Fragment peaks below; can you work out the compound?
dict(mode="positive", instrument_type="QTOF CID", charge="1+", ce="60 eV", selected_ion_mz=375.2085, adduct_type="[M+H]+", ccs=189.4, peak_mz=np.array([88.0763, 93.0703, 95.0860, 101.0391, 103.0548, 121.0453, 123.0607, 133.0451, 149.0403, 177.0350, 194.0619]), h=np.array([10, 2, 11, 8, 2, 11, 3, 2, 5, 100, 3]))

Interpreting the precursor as [M+H]+ gives M = 375.2085 - 1.0073, i.e. 374.2012 Da.
We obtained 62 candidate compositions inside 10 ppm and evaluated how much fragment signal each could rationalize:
C14H27FN8OS -0.1 ppm, 100%
C21H27FN2O3 +1.7 ppm, 100%
C17H26N8S +3.0 ppm, 90%
C16H28ClFN6O +4.0 ppm, 90%
C24H26N2O2 +4.8 ppm, 90%
Result: C21H27FN2O3 (+1.7 ppm, RDBE 9). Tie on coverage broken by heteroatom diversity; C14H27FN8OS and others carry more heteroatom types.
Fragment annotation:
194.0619 C10H9FNO2+, loss of C11H19NO
177.0350 C10H6FO2+, loss of C11H22N2O
149.0403 C9H6FO+, loss of C12H22N2O2
121.0453 C8H6F+, loss of C13H22N2O3
101.0391 C8H5+, loss of C13H23FN2O3
95.0860 C7H11+, loss of C14H17FN2O3
88.0763 C4H10NO+, loss of C17H18FNO2
Compound: Cc1c(C(=O)NCC2(N3CCOCC3)CCCCC2)oc2c(F)cccc12; Formula: C21H27FN2O3
